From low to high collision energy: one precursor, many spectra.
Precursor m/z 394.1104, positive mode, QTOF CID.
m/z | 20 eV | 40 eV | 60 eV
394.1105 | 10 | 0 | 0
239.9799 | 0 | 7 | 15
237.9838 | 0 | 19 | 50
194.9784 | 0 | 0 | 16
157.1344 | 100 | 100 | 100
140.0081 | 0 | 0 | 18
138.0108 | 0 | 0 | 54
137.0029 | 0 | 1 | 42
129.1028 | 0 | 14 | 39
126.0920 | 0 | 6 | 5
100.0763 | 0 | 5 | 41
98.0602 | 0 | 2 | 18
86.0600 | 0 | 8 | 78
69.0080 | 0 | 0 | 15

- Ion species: [M+H]+
- Which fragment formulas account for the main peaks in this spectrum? 237.9838 C9H5ClN3OS+; 194.9784 C8H4ClN2S+; 157.1344 C8H17N2O+; 129.1028 C6H13N2O+; 100.0763 C5H10NO+; 98.0602 C5H8NO+; 86.0600 C4H8NO+; 69.0080 C2HN2O+
- Give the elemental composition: C17H20ClN5O2S
- Propose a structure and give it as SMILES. C12CN(CCO1)CCC2N(C)C(=O)Nc1nnc(-c2cccc(Cl)c2)s1
- Title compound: 3-[5-(3-chlorophenyl)-1,3,4-thiadiazol-2-yl]-1-methyl-1-{4-oxa-1-azabicyclo[3.3.1]nonan-6-yl}urea
